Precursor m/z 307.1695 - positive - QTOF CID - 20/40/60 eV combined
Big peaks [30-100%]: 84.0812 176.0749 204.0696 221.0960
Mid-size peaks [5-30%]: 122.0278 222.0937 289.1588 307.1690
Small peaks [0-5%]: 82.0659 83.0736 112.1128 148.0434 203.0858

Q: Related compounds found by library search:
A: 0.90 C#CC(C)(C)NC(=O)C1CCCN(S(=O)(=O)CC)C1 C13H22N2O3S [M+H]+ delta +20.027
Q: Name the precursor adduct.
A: [M+H]+
Q: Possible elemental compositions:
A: C13H26N2O4S (+2.9 ppm), C14H27FN2S2 (+7.4 ppm), C14H27O5P (+8.5 ppm); 23 CHNOPSFCl formulas within 10 ppm
Q: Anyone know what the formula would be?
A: C13H26N2O4S
Q: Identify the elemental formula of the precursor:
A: C13H27N2O4S+
Q: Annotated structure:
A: CCS(=O)(=O)N1CCCC(C(=O)NC(C)(C)CCO)C1
Q: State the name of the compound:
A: 1-(ethanesulfonyl)-N-(4-hydroxy-2-methylbutan-2-yl)piperidine-3-carboxamide
